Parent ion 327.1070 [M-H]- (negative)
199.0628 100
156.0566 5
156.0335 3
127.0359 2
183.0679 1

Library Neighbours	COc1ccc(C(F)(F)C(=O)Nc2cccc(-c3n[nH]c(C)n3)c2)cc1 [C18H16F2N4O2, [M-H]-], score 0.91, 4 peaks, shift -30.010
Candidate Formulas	C14H23F3OS2 (+0.1 ppm), C17H14F2N4O (+2.2 ppm), C13H22F2O5S (-4.0 ppm), C13H23Cl2FN2O2 (+6.8 ppm), C14H24ClF2O2P (-8.5 ppm); 60 CHNOPSFCl formulas within 10 ppm
Formula	C17H14F2N4O
Smiles	Cc1nc(-c2cccc(NC(=O)C(F)(F)c3ccccc3)c2)n[nH]1
Instrument	Bruker timsTOF Pro 2
Collision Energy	40 eV
Ccs	179.8
